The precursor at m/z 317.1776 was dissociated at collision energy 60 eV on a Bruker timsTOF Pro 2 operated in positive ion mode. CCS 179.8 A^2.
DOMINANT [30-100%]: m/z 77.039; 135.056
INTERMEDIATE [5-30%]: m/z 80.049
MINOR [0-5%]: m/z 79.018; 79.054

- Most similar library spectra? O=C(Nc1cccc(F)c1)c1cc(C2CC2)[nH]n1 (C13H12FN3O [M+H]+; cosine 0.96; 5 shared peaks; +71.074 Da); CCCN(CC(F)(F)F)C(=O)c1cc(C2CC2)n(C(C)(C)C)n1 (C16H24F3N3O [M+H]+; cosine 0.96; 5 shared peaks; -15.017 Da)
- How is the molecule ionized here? [M+H]+
- Formulas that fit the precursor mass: C17H21FN4O (+1.2 ppm), C9H25FN6O3S (+3.3 ppm), C12H21F5N4 (+5.3 ppm); 26 CHNOPSFCl formulas within 10 ppm
- Chemical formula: C17H21FN4O
- Give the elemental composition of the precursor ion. C17H22FN4O+
- Telltale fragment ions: 77.039 = phenyl
- Best-matching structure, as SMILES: CN(C)C(CNC(=O)c1cc(C2CC2)[nH]n1)c1cccc(F)c1
